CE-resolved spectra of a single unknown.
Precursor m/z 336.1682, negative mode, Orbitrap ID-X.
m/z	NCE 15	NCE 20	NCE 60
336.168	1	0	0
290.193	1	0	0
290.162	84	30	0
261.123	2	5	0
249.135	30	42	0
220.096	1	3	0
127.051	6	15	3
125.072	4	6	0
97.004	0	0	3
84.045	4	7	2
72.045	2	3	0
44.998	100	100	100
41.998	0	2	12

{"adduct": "[M+HCOO]-", "fragments": "290.162 C14H20N5O2-; 127.051 C5H7N2O2-; 41.998 CNO-", "formula": "C14H21N5O2", "smiles": "CCc1onc(C)c1NC(=O)NCc1c(C)nn(C)c1C"}
